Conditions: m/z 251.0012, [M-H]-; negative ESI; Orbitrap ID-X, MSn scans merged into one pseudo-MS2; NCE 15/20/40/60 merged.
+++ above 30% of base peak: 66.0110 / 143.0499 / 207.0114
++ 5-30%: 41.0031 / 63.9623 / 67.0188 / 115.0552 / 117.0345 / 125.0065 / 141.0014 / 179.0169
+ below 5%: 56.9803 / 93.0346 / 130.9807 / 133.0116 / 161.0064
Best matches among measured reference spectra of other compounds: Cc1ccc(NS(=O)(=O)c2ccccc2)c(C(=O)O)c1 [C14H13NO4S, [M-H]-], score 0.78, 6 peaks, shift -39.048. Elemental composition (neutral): C11H8O5S. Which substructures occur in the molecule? carboxylic acid; sulfone; benzene ring; furan. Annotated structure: c1(S(=O)(=O)c2ccccc2)occc1C(=O)O.
